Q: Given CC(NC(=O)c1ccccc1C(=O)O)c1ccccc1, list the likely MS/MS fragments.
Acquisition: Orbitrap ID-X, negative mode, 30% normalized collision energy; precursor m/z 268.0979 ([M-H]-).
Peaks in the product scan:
x:224.1071 rel_int:1.000 assignment:C15H14NO-
x:118.0656 rel_int:0.062 assignment:C8H8N-
x:146.0604 rel_int:0.052 assignment:C9H8NO-
x:209.0837 rel_int:0.050 assignment:C14H11NO-
x:40.0188 rel_int:0.022 assignment:C2H2N-
